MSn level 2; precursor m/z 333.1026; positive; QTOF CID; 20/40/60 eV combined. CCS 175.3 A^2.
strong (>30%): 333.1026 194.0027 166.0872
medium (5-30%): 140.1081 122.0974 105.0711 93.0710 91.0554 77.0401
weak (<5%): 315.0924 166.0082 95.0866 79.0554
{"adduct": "[M+H]+", "formula": "C15H16N4O3S", "smiles": "O=C(Nc1nnc(-c2ccco2)s1)N1CC2CC3CC2C1C3O", "name": "N-[5-(furan-2-yl)-1,3,4-thiadiazol-2-yl]-2-hydroxy-4-azatricyclo[4.2.1.0,3,7]nonane-4-carboxamide"}
